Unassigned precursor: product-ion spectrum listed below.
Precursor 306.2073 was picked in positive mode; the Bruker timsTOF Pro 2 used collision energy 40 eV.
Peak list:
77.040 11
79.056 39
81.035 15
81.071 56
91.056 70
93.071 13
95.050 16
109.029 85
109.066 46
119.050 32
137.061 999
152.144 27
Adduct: [M+H]+
Formula: C18H27NO3
Smiles: CCCc1occc1C(=O)N1CCCC1C1CCCCC1O
Name: 2-[1-(2-propylfuran-3-carbonyl)pyrrolidin-2-yl]cyclohexan-1-ol
